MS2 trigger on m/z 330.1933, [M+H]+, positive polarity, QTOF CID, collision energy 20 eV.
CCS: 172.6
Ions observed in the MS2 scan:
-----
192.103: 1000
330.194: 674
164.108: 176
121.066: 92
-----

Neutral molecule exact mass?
329.1852
Formulas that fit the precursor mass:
C11H29Cl2N7 (-0.4 ppm), C17H23N5O2 (+2.6 ppm), C14H27ClF3N3 (+4.4 ppm), C9H28ClN9S (-5.1 ppm); 26 CHNOPSFCl formulas within 10 ppm
Deduce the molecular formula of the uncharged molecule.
C17H23N5O2
What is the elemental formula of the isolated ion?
C17H24N5O2+
Ring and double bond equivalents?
9
Best-matching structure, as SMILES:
CN(C)C(=O)COc1ccccc1CNC1CCc2ncnn2C1
